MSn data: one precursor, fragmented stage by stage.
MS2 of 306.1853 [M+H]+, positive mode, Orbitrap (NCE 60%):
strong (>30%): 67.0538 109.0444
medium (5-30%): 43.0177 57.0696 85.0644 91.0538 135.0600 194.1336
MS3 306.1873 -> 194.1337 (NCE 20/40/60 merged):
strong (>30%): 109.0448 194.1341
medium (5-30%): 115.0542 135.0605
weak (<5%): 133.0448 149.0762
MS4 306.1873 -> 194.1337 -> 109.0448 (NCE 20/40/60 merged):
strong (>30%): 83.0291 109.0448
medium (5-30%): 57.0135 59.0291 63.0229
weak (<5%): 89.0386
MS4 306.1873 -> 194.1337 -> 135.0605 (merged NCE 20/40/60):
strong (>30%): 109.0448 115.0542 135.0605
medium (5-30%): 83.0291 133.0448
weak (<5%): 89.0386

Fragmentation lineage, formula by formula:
C18H25FNO2+ -(C6H8O2)-> C12H17FN+ -(C5H11N)-> C7H6F+
C18H25FNO2+ -(C6H8O2)-> C12H17FN+ -(C3H9N)-> C9H8F+
{"formula": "C18H24FNO2", "smiles": "C1(C(=O)N2CCCCC(c3ccc(F)cc3)C2)CCOCC1"}
